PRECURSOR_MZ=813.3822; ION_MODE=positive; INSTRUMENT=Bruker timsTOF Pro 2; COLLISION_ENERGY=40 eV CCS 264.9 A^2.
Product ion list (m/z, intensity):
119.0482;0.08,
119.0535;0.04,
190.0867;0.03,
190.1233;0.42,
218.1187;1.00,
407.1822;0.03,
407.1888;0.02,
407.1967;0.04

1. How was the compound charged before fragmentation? [2M+H]+
2. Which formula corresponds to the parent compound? C22H25F3N2O2
3. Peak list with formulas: 119.0482 C8H7O+
4. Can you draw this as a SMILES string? Cc1ccccc1C(=O)NC(C(=O)NC(C)c1ccc(C(F)(F)F)cc1)C(C)C
